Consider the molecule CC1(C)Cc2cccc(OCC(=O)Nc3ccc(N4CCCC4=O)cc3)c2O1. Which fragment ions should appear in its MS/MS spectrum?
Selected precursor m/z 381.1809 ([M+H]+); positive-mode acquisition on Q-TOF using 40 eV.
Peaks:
177.103(1.00), 135.045(0.98), 217.098(0.94), 189.103(0.52), 174.092(0.37), 133.053(0.37), 176.095(0.15), 147.083(0.14), 149.061(0.12), 119.086(0.10),
163.084(0.06), 164.084(0.06)
Collision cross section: 201.1
